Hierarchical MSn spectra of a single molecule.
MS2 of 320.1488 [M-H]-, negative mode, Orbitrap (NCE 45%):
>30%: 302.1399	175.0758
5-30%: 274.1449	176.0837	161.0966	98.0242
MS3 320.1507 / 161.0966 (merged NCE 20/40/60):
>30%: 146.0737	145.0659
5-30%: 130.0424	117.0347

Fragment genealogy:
C17H22NO5-, minus C6H9NO4 gives C11H13O-
{"formula": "C17H23NO5", "smiles": "COc1ccc(C2(CNC(=O)CCC(=O)O)CCOCC2)cc1"}
